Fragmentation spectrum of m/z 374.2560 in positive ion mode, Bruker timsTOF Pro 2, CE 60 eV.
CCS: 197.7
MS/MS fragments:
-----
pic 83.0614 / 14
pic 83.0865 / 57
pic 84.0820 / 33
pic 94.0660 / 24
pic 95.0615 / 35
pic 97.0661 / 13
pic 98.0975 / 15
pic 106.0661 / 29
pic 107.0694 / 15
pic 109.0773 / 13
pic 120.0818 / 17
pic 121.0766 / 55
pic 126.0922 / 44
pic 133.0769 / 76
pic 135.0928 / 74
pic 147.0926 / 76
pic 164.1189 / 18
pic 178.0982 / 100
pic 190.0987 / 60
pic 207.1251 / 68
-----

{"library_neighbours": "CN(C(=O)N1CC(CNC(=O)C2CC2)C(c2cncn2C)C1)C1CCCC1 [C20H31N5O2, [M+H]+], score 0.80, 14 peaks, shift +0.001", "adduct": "[M+H]+", "formula": "C20H31N5O2", "fragments": "178.0982 C9H12N3O+; 147.0926 C9H11N2+; 133.0769 C8H9N2+", "smiles": "C1CC1C(=O)NCC1CN(C(=O)N2CCC(C)CC2)CC1c1cncn1C"}
